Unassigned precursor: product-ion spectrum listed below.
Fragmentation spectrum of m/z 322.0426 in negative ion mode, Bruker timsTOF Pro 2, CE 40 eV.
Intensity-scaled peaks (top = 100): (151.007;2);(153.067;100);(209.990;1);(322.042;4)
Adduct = [M-H]-
Formula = C14H14ClN3O2S
Groups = amide; benzene ring; aryl chloride
Smiles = s1c(NC(=O)C2CCOCC2)nnc1-c1cccc(Cl)c1
